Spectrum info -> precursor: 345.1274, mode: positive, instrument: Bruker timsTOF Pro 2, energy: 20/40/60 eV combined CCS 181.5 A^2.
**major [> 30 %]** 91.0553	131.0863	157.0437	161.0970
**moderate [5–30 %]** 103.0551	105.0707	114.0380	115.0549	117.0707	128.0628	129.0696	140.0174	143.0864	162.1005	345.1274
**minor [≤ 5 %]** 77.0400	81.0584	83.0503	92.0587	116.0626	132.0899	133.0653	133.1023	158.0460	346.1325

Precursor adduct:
[M+H]+
neutral_monoisotopic_mass:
344.1195
Possible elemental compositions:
C18H20N2O3S (+1.9 ppm), C12H20ClF3N4O2 (-7.5 ppm), C9H19F2N6O4P (+8.1 ppm); 81 CHNOPSFCl formulas within 10 ppm
Which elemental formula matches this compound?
C18H20N2O3S
Structure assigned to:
N-(5-carbamoyl-2-methylthiophen-3-yl)-4-phenyloxane-4-carboxamide
Structure, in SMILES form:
Cc1sc(C(N)=O)cc1NC(=O)C1(c2ccccc2)CCOCC1
